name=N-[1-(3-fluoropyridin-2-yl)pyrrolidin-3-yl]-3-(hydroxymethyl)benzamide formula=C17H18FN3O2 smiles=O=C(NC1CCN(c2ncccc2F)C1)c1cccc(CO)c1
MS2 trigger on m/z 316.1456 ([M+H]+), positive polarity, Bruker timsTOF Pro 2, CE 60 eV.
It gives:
77.039: 6 / 89.039: 100 / 96.025: 9 C5H3FN+ / 107.050: 9 / 125.052: 6 C6H6FN2+ / 135.045: 14 C8H7O2+ / 150.059: 2 C8H7FN2+
